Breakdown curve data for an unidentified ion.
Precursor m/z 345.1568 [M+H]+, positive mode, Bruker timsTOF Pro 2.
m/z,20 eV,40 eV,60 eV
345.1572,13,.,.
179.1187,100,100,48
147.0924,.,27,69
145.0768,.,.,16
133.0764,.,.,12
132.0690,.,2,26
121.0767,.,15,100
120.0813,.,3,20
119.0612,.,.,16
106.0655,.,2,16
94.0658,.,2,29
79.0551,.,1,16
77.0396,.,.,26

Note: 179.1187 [C10H15N2O+] is the top peak at low CE, replaced by 121.0767 [C7H9N2+] once the energy is high.
Q: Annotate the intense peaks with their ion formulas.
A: 179.1187 C10H15N2O+, 147.0924 C9H11N2+, 145.0768 C9H9N2+, 133.0764 C8H9N2+, 132.0690 C8H8N2+, 121.0767 C7H9N2+, 120.0813 C8H10N+, 119.0612 C7H7N2+
Q: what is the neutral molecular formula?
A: C17H20N4O4
Q: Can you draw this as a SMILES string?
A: COCCn1cc2c(n1)C(NC(=O)c1cncc(C(=O)O)c1)CCC2
